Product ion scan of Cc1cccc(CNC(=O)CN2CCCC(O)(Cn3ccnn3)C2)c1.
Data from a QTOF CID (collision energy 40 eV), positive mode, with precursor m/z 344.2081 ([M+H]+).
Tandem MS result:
96.081	56
98.061	16
105.071	100
108.082	32
110.097	38
126.092	74
195.125	30
257.166	80
